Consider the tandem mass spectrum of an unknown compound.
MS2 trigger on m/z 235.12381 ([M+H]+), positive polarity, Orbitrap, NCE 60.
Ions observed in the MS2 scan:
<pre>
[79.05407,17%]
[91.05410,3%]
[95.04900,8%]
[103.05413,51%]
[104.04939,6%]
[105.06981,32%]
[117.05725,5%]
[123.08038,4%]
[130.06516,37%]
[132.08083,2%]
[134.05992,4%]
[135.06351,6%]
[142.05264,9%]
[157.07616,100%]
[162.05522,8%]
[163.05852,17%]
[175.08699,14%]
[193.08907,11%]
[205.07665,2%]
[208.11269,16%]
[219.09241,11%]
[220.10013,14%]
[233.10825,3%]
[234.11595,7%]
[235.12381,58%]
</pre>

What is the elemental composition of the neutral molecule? C16H14N2. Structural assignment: Cc1cc2ncc(-c3ccccc3)nc2cc1C. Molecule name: 6,7-Dimethyl-2-phenylquinoxaline.
